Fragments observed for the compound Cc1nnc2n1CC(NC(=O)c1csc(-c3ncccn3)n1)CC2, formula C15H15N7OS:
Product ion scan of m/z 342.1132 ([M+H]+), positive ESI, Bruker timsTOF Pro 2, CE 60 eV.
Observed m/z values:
78.034 ... 0.072 C5H4N+
79.030 ... 0.162 C4H3N2+
97.064 ... 0.153
110.072 ... 0.080 C5H8N3+
118.041 ... 0.075 C6H4N3+
123.002 ... 0.375 C5H3N2S+
135.002 ... 0.093 C6H3N2S+
136.088 ... 0.329 C7H10N3+
162.013 ... 1.000 C7H4N3S+
164.028 ... 0.091 C7H6N3S+
179.093 ... 0.185 C8H11N4O+
190.009 ... 0.745
